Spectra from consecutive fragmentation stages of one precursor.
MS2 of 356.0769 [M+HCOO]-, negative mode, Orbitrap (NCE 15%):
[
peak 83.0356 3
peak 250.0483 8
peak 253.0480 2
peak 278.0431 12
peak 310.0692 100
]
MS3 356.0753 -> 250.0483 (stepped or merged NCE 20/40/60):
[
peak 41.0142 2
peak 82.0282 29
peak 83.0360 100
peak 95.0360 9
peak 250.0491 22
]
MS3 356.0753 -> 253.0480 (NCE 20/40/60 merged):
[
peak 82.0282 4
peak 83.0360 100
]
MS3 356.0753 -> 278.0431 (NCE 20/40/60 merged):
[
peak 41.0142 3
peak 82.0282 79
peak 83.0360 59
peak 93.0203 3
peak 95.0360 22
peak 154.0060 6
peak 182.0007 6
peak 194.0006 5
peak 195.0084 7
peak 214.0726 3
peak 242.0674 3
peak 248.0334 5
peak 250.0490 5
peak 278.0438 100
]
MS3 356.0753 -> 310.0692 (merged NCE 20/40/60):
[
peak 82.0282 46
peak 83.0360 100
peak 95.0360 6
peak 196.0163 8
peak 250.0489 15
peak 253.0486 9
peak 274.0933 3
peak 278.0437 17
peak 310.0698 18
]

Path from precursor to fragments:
C13H15ClN5O5- -(C3H5NO3)-> C10H10ClN4O2-
C13H15ClN5O5- -(C2H6O3)-> C11H9ClN5O2-
C13H15ClN5O5- -(CH2O2)-> C12H13ClN5O3-
Molecular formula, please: C12H14ClN5O3. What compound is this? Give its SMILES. COc1cc(CNc2ncn[nH]2)cc(Cl)c1OCC(N)=O.
